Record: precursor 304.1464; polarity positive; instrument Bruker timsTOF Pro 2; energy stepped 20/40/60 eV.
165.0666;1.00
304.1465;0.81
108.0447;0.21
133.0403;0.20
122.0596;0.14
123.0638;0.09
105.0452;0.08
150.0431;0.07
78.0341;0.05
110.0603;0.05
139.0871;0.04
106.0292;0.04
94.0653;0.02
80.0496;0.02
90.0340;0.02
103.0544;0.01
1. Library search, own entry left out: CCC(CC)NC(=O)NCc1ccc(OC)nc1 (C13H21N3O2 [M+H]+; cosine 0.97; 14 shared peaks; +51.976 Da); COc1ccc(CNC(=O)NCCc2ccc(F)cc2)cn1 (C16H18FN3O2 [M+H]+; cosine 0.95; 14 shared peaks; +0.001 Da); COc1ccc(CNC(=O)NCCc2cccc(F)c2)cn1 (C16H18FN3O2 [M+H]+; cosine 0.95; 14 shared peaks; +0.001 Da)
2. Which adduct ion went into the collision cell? [M+H]+
3. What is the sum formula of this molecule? C16H18FN3O2
4. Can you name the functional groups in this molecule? methoxy; urea; benzene ring; pyridine; aryl fluoride
5. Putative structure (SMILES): COc1ccc(CNC(=O)NCCc2ccccc2F)cn1
6. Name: 1-[2-(2-fluorophenyl)ethyl]-3-[(6-methoxypyridin-3-yl)methyl]urea
